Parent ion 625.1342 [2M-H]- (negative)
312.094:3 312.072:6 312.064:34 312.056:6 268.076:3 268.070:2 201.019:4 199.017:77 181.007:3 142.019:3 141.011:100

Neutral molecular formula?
C14H16ClNO5
Formula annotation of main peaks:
312.064 C14H15ClNO5-, 201.019 C11H5O4-, 141.011 C7H6ClO-
Annotation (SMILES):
c1cc(Cl)c(C)c(OCC(=O)N2CCOCC2C(=O)O)c1
Instrument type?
Bruker timsTOF Pro 2
Collision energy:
40 eV
CCS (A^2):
239.2
